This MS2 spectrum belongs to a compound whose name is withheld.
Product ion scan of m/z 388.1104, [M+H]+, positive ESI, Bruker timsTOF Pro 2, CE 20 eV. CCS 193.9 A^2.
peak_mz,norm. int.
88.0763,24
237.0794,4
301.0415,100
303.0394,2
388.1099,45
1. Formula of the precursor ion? C16H23ClN3O4S+
2. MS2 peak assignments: 301.0415 C12H14ClN2O3S+; 237.0794 C12H14ClN2O+; 88.0763 C4H10NO+
3. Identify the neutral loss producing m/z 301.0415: C4H9NO
4. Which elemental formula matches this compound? C16H22ClN3O4S
5. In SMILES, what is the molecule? COC1CN(S(=O)(=O)Nc2ccc(C(=O)N3CCCCC3)c(Cl)c2)C1
6. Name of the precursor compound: N-[3-chloro-4-(piperidine-1-carbonyl)phenyl]-3-methoxyazetidine-1-sulfonamide
